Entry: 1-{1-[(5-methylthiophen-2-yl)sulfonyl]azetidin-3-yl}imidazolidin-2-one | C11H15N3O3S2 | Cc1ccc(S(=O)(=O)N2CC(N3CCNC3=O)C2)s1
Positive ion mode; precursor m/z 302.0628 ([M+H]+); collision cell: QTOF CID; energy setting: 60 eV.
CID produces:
# tall
85.0110, 97.0119, 99.0559, 113.0065
# medium
68.9799, 69.0341, 70.0291, 70.0654, 71.0613, 80.0500, 82.0657, 85.0766, 87.0064, 87.0561, 113.0718, 115.0016, 125.0717, 160.9731
# short
68.0495, 83.0609
Collision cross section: 162.0
